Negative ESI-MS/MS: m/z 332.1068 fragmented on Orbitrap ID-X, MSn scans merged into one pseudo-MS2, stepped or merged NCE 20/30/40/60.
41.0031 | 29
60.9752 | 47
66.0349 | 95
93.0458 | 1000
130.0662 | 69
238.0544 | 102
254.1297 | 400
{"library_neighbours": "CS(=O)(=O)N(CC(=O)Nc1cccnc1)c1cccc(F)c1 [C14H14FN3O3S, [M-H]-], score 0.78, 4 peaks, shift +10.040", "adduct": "[M-H]-", "formula": "C16H19N3O3S", "groups": "amide, aniline nitrogen, sulfonamide, benzene ring, pyridine", "smiles": "Cc1ccc(C)c(N(CC(=O)Nc2cccnc2)S(C)(=O)=O)c1"}
